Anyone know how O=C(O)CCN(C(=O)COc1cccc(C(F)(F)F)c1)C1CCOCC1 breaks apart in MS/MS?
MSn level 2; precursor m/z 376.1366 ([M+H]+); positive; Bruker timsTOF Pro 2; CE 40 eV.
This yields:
>30%:
175.037 [C8H6F3O+], 112.040 [C5H6NO2+], 220.059 [C9H9F3NO2+]
5-30%:
83.050 [C5H7O+], 85.066 [C5H9O+], 232.058 [C10H9F3NO2+], 204.064 [C9H9F3NO+], 145.026 [C7H4F3+]
